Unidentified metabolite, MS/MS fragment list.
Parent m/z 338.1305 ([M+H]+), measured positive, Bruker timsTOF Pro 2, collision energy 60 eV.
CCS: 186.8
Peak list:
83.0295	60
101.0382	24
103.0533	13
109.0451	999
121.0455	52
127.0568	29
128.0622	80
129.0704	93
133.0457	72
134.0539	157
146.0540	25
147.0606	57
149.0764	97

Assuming [M+H]+, subtracting the adduct gives 338.1305 - 1.0073 = 337.1232 Da for the neutral.
Taking C19H16FN3O2 from the 61 candidates at 10 ppm (+1.7 ppm error, RDBE 13).
Going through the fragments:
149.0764 C10H10F+, loss of C9H7N3O2
134.0539 C9H7F+, loss of C10H10N3O2
133.0457 C9H6F+, loss of C10H11N3O2
129.0704 C10H9+, loss of C9H8FN3O2
109.0451 C7H6F+, loss of C12H11N3O2; fluorobenzyl
Everything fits N-(3-cyanophenyl)-2-[3-(3-fluorophenyl)pyrrolidin-1-yl]-2-oxoacetamide, C19H16FN3O2, SMILES N#Cc1cccc(NC(=O)C(=O)N2CCC(c3cccc(F)c3)C2)c1.
